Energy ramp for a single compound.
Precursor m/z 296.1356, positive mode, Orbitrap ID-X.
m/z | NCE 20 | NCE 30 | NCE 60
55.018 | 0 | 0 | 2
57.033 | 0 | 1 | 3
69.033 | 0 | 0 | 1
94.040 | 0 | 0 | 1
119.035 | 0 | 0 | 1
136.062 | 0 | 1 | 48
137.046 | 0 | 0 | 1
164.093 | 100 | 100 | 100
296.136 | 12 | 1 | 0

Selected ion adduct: [M+H]+. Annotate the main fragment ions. 164.093 C7H10N5+, 136.062 C5H6N5+. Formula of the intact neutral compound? C12H17N5O4. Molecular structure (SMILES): C1(O)C(CO)OC(n2cnc3c(NCC)ncnc32)C1O. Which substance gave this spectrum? n6-ethyladenosine.
